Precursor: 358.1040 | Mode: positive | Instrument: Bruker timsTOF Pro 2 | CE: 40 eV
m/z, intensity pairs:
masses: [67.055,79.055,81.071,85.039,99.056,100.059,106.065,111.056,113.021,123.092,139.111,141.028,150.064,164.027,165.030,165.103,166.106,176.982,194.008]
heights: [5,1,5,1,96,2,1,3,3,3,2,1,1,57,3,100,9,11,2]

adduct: [M+H]+
formula: C15H17F2N3O3S
smiles: Cc1nnc(CC2CCC(NS(=O)(=O)c3cc(F)ccc3F)C2)o1
